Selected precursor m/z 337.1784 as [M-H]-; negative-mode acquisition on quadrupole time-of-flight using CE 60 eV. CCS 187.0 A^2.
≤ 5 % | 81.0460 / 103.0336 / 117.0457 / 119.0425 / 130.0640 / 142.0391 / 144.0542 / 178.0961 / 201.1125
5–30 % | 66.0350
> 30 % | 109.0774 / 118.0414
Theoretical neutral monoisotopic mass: 338.1855. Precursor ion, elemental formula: C18H21N6O-. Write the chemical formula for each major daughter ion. 118.0414 C6H4N3-, 109.0774 C6H9N2-, 66.0350 C4H4N-. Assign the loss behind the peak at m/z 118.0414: C12H17N3O. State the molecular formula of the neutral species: C18H22N6O. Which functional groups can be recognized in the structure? amide, aniline nitrogen, nitrile, pyridine, pyrazole. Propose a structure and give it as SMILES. c1ccc(C#N)c(N2CCCN(C(=O)c3cc(C(C)C)[nH]n3)CC2)n1.
